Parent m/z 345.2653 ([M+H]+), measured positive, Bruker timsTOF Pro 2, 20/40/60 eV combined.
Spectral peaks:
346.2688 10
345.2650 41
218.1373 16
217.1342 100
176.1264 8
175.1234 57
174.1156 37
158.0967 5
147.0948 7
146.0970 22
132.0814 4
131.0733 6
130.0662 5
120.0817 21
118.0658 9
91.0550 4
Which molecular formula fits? C20H32N4O. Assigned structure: CC(=O)N1CCN(c2ccccc2CNCC2CCCN(C)C2)CC1.
